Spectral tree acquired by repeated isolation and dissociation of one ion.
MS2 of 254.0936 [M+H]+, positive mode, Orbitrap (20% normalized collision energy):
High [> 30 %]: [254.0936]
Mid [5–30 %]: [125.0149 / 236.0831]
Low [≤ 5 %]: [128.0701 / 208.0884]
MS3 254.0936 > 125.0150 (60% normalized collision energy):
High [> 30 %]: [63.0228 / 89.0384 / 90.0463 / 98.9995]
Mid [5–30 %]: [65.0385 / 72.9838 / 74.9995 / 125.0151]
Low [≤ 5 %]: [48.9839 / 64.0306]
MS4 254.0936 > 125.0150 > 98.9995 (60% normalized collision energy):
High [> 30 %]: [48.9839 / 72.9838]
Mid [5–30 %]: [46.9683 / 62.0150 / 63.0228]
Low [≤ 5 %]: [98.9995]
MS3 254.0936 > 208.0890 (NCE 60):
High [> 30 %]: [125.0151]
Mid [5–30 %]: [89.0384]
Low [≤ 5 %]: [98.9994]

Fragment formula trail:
C13H17ClNO2+ -(C6H11NO2)-> C7H6Cl+ -(C2H2)-> C5H4Cl+
C13H17ClNO2+ -(CH2O2)-> C12H15ClN+
Which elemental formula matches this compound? C13H16ClNO2
Please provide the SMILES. c1ccc(CN2CCCC(C(=O)O)C2)c(Cl)c1
